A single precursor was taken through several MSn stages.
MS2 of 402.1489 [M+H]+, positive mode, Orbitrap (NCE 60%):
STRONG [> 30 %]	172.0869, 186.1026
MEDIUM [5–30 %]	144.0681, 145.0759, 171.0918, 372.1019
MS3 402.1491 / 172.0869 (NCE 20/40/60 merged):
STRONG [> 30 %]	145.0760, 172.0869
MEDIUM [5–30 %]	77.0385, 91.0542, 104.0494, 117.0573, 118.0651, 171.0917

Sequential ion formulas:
C20H24N3O4S+, minus C10H14O4S gives C10H10N3+
{"formula": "C20H23N3O4S", "smiles": "COc1cc(S(=O)(=O)NC(C)c2ccc(-n3ccnc3)cc2)c(OC)cc1C"}
